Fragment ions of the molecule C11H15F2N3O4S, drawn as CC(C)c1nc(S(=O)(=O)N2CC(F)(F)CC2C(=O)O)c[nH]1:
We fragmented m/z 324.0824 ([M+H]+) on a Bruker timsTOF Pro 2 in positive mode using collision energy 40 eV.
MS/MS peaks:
abundant	70.065 [C4H8N+]	173.038 [C6H9N2O2S+]
less abundant	106.046 [C4H6F2N+]	109.076 [C6H9N2+]	129.048 [C5H9N2S+]	175.034	191.049
low abundance	82.065
